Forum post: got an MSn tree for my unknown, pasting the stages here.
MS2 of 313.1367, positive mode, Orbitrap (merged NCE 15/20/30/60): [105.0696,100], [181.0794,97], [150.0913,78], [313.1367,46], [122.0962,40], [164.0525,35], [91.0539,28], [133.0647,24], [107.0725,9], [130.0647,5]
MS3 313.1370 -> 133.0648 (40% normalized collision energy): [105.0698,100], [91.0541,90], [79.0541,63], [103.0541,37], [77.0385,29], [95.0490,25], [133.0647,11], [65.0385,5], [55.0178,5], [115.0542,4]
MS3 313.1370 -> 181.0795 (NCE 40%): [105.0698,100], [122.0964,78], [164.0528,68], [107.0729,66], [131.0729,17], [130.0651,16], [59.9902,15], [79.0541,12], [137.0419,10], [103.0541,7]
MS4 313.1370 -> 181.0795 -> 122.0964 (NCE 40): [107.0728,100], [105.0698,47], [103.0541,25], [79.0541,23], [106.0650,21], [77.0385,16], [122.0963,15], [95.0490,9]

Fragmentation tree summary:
C18H21N2OS+ -(C9H12N2S)-> C9H9O+
C18H21N2OS+ -(C9H8O)-> C9H13N2S+ -(CHNS)-> C8H12N+
Q: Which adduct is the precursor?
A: [M+H]+
Q: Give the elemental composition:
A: C18H20N2OS
Q: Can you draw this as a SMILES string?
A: Cc1cccc(NC(S)=NC(=O)CCc2ccccc2)c1C
